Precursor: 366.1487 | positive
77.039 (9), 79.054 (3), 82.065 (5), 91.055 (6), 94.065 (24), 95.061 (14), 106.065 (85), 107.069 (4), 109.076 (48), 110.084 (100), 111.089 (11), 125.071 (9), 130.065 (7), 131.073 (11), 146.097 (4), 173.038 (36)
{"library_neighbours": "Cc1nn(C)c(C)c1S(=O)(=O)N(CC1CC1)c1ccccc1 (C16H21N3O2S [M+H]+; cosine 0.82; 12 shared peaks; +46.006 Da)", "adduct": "[M+H]+", "candidate_formulas": "C17H23N3O4S (+1.4 ppm), C18H16FN7O (+3.8 ppm), C14H21F2N3O6 (+4.3 ppm), C21H15N7 (+6.9 ppm); 83 CHNOPSFCl formulas within 10 ppm", "formula": "C17H23N3O4S", "fragments": "173.038 C6H9N2O2S+; 131.073 C9H9N+; 110.084 C6H10N2+; 109.076 C6H9N2+; 106.065 C7H8N+; 95.061 C5H7N2+; 94.065 C6H8N+; 77.039 C6H5+", "smiles": "CCC(Cc1ccc(NS(=O)(=O)c2c(C)nn(C)c2C)cc1)C(=O)O", "instrument": "Bruker timsTOF Pro 2", "collision_energy": "60 eV", "ccs": "174.6"}
